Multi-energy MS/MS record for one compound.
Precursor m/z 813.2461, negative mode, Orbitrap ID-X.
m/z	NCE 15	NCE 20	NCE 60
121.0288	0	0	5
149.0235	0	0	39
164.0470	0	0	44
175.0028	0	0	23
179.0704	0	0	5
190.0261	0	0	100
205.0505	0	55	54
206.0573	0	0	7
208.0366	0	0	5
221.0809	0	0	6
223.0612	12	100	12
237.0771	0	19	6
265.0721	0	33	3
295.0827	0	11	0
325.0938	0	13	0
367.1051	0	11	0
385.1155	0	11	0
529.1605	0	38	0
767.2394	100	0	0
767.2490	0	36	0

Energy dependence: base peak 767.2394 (C35H43O19-) at low CE -> 190.0261 (C10H6O4-) at high CE.
Give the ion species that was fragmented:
[M+HCOO]-
Key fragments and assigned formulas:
767.2394 C35H43O19-; 385.1155 C17H21O10-; 367.1051 C17H19O9-; 325.0938 C15H17O8-; 295.0827 C14H15O7-; 265.0721 C13H13O6-; 237.0771 C12H13O5-; 223.0612 C11H11O5-
Which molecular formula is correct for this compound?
C35H44O19
Class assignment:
Cinnamic acids and derivatives
From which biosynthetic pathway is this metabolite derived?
Shikimates and Phenylpropanoids > Lignans
Structure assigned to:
Tenuifoliside C
Write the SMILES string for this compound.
COc1cc(C=CC(=O)OCC2OC(OC3(CO)OC(CO)C(O)C3OC(=O)C=Cc3cc(OC)c(OC)c(OC)c3)C(O)C(O)C2O)cc(OC)c1O
